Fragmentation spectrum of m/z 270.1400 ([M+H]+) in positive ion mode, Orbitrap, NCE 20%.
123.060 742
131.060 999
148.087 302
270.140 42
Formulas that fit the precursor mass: C9H24N3O2PS (+0.1 ppm), C16H16FN3 (-0.4 ppm), C8H20FN5O2S (+2.0 ppm), C13H17F2N3O (-4.6 ppm); 6 CHNOPSFCl formulas within 5 ppm
Determine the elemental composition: C16H16FN3
SMILES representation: CC(NCc1ccc2cn[nH]c2c1)c1ccccc1F
